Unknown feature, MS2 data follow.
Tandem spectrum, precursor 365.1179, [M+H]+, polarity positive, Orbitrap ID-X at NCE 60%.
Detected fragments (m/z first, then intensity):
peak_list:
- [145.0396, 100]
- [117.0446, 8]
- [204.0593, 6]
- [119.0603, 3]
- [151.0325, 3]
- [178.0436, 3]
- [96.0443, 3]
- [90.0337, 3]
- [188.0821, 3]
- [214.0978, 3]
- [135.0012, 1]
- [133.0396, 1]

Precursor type [M+H]+; M(neutral) = 365.1179 - 1.0073 = 364.1106 Da.
Formula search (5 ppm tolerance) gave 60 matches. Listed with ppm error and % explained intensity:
C18H16N6OS 0.0 ppm, 100%
C17H18ClFN4O2 +1.1 ppm, 100%
C15H17FN6O2S -3.2 ppm, 100%
Tied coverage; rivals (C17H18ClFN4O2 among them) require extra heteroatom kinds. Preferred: C18H16N6OS, 0.0 ppm, RDBE 14.
Going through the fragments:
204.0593 C10H10N3S+, loss of C8H7N3O
145.0396 C8H5N2O+, loss of C10H12N4S
119.0603 C7H7N2+, loss of C11H10N4OS
117.0446 C7H5N2+, loss of C11H12N4OS
Here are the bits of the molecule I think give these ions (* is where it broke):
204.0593 *CCN(CC*)c1ncnc2ccsc12
145.0396 *C(=O)c1cnc2ccccn12
119.0603 *c1cnc2ccccn12
117.0446 *c1cnc2ccccn12
The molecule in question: 1-{imidazo[1,2-a]pyridine-3-carbonyl}-4-{thieno[3,2-d]pyrimidin-4-yl}piperazine (C18H16N6OS), SMILES O=C(c1cnc2ccccn12)N1CCN(c2ncnc3ccsc23)CC1.
